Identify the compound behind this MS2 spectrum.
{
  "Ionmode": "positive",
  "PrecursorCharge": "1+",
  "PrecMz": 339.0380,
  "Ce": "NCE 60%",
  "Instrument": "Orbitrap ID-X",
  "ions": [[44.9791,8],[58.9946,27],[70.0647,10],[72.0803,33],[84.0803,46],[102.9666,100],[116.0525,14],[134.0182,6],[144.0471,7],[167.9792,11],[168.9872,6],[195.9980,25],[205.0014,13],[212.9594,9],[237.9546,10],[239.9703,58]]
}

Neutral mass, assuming [M+H]+: 339.0380 - 1.0073 = 338.0307 Da.
Formula: C15H15ClN2OS2, -2.1 ppm, RDBE 9 (one of 67 candidates at 5 ppm).
Main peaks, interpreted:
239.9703 C10H7ClNS2+, loss of C5H9NO
237.9546 C10H5ClNS2+, loss of C5H11NO
205.0014 C10H7NS2+, loss of C5H9ClNO
195.9980 C9H7ClNS+, loss of C6H9NOS
116.0525 C5H10NS+, loss of C10H6ClNOS
84.0803 C5H10N+, loss of C10H6ClNOS2
72.0803 C4H10N+, loss of C11H6ClNOS2
70.0647 C4H8N+, loss of C11H8ClNOS2; pyrrolinium (proline/pyrrolidine immonium)
58.9946 C2H3S+, loss of C13H13ClN2OS
Which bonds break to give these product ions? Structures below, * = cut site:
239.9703 *CSc1nc(-c2ccc(Cl)cc2)cs1
237.9546 *CSc1nc(-c2ccc(Cl)cc2)cs1
205.0014 *CSc1nc(-c2ccc(*)cc2)cs1
195.9980 *c1nc(-c2ccc(Cl)cc2)cs1
Taken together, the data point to O=C(CSc1nc(-c2ccc(Cl)cc2)cs1)N1CCCC1 (C15H15ClN2OS2).
